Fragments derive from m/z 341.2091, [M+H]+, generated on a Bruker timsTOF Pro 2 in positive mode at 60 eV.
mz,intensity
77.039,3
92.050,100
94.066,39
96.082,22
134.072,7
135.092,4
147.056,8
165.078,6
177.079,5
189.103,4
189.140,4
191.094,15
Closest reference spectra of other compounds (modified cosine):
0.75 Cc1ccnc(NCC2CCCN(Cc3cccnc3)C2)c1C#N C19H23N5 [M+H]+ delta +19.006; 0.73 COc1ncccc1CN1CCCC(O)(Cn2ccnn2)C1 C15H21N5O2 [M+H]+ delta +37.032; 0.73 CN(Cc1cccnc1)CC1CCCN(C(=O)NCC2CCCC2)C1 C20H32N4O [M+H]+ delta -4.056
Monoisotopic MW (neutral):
340.2012
Which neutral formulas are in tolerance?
C15H33FN2OS2 (0.0 ppm), C18H24N6O (+2.0 ppm), C17H34ClFOS (+4.5 ppm), C16H34Cl2N2O (-8.8 ppm), C19H29FO4 (-9.3 ppm); 34 CHNOPSFCl formulas within 10 ppm
What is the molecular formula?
C18H24N6O
Interpreted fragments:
191.094 C9H11N4O+; 177.079 C8H9N4O+; 165.078 C7H9N4O+; 147.056 C8H7N2O+; 134.072 C7H8N3+; 96.082 C6H10N+; 94.066 C6H8N+; 92.050 C6H6N+
The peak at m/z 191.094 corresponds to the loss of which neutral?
C9H14N2
Give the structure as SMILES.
C(c1cccnc1)N1CCCC(CNc2ccc(C(=O)NC)nn2)C1
Name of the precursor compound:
N-methyl-6-[({1-[(pyridin-3-yl)methyl]piperidin-3-yl}methyl)amino]pyridazine-3-carboxamide
